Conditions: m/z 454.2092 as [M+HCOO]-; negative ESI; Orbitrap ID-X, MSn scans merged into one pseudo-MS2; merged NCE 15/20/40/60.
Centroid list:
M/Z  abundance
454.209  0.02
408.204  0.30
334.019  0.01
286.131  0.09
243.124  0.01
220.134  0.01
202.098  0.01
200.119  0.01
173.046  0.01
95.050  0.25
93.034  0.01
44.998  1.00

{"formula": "C22H27N5O3", "smiles": "Cc1noc(-c2ccc(N3CCCC(C(=O)NC(C)CCc4ccco4)C3)nc2)n1"}
